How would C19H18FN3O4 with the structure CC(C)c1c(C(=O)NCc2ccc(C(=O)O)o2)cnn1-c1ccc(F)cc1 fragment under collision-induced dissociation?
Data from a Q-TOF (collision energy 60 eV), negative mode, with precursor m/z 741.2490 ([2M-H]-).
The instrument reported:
[92.051]=27 [96.046]=4 [110.041]=33 [176.088]=2 [183.092]=3 [203.099]=100 [215.082]=10 [246.104]=9
Ion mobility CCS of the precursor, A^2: 259.9
